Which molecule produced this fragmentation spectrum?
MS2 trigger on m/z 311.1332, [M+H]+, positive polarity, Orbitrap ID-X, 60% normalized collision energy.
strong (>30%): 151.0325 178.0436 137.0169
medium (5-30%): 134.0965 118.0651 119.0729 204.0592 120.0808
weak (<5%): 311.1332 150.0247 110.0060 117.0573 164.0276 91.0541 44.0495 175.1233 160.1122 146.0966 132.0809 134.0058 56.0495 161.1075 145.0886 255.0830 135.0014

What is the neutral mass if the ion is [M+H]+? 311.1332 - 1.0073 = 310.1259 Da.
Candidates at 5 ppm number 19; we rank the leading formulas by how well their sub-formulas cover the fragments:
C17H18N4S +2.3 ppm, 100%
C14H19FN4OS -1.4 ppm, 99%
C16H23ClN2S -3.6 ppm, 69%
C16H20ClFN2O +3.6 ppm, 52%
Candidate C17H18N4S preferred (+2.3 ppm, RDBE 11); candidates such as C14H19FN4OS achieve the same coverage only with more heteroatom kinds.
Product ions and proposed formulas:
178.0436 C8H8N3S+, loss of C9H11N
137.0169 C6H5N2S+, loss of C11H14N2
134.0965 C9H12N+, loss of C8H7N3S
119.0729 C8H9N+, loss of C9H10N3S
118.0651 C8H8N+, loss of C9H11N3S
Fragment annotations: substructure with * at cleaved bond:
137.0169 *c1ncnc2ccsc12
All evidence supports C17H18N4S with the connectivity c1c(C)cccc1N1CCN(c2ncnc3ccsc23)CC1.
